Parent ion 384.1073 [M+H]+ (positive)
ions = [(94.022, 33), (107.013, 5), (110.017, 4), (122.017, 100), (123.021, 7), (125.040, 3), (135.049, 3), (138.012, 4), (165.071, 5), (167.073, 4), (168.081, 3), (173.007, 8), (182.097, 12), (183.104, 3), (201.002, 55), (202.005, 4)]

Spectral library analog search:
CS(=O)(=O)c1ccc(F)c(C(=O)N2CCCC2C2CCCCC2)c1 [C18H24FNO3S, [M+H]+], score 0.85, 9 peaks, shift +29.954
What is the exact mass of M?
383.0991
Formula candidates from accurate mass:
C21H18FNO3S (+2.3 ppm), C10H18ClF4N5O4 (+4.4 ppm), C16H21N3O4S2 (+7.0 ppm), C19H17F4NOS (+8.7 ppm), C12H25F3NO3PS2 (+9.0 ppm); 136 CHNOPSFCl formulas within 10 ppm
Assigned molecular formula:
C21H18FNO3S
Q: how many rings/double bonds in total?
13
Which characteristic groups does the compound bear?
amide; sulfone; benzene ring; aryl fluoride
Deduced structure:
CN(C(=O)c1cc(S(C)(=O)=O)ccc1F)c1ccccc1-c1ccccc1
Instrument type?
Bruker timsTOF Pro 2
CE:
60 eV
Collision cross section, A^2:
178.8
